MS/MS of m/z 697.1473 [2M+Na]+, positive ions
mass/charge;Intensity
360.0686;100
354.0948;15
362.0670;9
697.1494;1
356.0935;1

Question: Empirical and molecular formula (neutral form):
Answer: C16H16FNO4S
Question: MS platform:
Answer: Bruker timsTOF Pro 2
Question: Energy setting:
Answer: 20 eV
Question: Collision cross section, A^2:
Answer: 250.5
